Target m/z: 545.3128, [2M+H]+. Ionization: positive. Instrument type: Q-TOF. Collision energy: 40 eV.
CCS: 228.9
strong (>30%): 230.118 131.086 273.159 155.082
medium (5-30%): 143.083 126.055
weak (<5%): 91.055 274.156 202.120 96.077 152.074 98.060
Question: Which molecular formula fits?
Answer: C16H20N2O2
Question: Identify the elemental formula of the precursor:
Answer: C32H41N4O4+
Question: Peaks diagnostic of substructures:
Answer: 91.055 = benzyl/tropylium
Question: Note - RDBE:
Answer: 8
Question: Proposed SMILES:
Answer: CN1CC(C(=O)NCC2CC2c2ccccc2)CC1=O
